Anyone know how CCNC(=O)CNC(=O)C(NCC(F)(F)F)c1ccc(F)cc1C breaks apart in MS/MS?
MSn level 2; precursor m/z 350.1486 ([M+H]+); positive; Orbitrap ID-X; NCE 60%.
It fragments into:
  46.0649  4
  121.0445  50
  123.0601  33
  133.0445  6
  135.0475  8
  148.0554  25
  149.0394  3
  150.0710  100
